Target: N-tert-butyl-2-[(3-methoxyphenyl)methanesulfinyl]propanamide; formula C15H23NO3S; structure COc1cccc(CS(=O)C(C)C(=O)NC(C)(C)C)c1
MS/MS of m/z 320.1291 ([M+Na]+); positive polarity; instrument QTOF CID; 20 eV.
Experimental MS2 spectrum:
150.087 2 C7H13NNaO+
151.096 9 C7H14NNaO+
193.028 6
199.064 100 C7H14NNaO2S+
320.129 41 C15H23NNaO3S+
Ion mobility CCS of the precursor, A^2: 175.7
